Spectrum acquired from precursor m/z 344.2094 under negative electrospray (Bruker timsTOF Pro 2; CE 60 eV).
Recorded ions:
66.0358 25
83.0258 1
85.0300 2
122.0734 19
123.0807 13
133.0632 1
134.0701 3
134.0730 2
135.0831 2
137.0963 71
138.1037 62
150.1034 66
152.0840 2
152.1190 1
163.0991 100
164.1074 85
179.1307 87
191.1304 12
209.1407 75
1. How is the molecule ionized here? [M-H]-
2. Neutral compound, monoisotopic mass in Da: 345.2165
3. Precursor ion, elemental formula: C18H26N5O2-
4. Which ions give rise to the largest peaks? 209.1407 C10H17N4O-, 179.1307 C9H15N4-, 164.1074 C10H14NO-, 163.0991 C8H11N4-, 150.1034 C8H12N3-
5. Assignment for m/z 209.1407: C10H17N4O-
6. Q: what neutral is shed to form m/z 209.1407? C8H9NO
7. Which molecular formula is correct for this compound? C18H27N5O2
8. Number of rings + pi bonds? 8
9. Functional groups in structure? amide; morpholine
10. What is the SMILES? CC(CC(=O)N1CCOC(c2nc(C(C)(C)C)n[nH]2)C1)n1cccc1
